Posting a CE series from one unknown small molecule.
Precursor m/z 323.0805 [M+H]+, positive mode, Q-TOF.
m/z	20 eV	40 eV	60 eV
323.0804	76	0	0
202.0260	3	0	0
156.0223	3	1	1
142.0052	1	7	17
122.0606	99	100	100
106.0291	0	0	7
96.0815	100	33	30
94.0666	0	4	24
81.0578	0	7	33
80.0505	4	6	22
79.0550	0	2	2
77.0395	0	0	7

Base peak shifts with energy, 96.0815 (C6H10N+) first, then 122.0606 (C7H8NO+) at the top of the ramp.
Question: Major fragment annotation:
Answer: 142.0052 C6H5ClNO+; 122.0606 C7H8NO+; 96.0815 C6H10N+; 94.0666 C6H8N+; 81.0578 C5H7N+; 80.0505 C5H6N+
Question: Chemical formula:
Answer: C15H15ClN2O4
Question: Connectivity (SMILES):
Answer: c1cc(NC(=O)c2cc(C)[nH]c2C)cc(Cl)c1OCC(=O)O
